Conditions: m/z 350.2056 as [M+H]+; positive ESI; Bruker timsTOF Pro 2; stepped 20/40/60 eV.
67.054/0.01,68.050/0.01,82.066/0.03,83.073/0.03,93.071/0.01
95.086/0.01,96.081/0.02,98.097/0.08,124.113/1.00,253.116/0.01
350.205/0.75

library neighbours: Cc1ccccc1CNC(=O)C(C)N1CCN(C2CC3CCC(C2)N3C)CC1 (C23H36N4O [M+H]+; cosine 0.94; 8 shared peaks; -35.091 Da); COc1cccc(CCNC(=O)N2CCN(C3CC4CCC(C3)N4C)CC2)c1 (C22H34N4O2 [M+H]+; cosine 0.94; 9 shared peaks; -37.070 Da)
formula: C16H26F3N3O2
fragments: 124.113 C8H14N+, 98.097 C6H12N+, 83.073 C5H9N+, 82.066 C5H8N+
smiles: CN1C2CCC1CC(N1CCN(C(=O)COCC(F)(F)F)CC1)C2
name: 1-(4-{8-methyl-8-azabicyclo[3.2.1]octan-3-yl}piperazin-1-yl)-2-(2,2,2-trifluoroethoxy)ethan-1-one
